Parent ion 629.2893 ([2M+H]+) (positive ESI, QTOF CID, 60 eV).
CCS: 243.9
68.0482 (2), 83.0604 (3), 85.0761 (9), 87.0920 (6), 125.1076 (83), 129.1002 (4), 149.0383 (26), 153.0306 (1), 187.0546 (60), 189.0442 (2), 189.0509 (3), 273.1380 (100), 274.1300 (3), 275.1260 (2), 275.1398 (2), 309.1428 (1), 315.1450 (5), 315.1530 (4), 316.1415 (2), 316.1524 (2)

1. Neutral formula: C13H22N4O3S
2. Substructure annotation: amide; sulfonamide; piperazine; pyrazole
3. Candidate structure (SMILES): CC(=O)N1CCN(S(=O)(=O)c2cn[nH]c2C(C)(C)C)CC1
4. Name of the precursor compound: 1-{4-[(5-tert-butyl-1H-pyrazol-4-yl)sulfonyl]piperazin-1-yl}ethan-1-one
